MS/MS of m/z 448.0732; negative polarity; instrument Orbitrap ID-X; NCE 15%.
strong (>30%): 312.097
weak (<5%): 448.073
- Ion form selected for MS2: [M+Cl]-
- Give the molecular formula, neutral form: C18H18F3N3O3S
- Putative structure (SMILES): CC(C)c1cc(=O)n2c(n1)SCC2CC(=O)Nc1ccc(OC(F)(F)F)cc1
